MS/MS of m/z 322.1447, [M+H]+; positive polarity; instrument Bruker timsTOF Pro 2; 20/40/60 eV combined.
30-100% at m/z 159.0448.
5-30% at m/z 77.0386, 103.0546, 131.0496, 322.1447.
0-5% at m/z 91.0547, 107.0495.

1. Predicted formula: C20H19NO3
2. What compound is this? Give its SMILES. Cc1oc2ccccc2c1C(=O)N1CC(COc2ccccc2)C1
3. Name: 1-(2-methyl-1-benzofuran-3-carbonyl)-3-(phenoxymethyl)azetidine
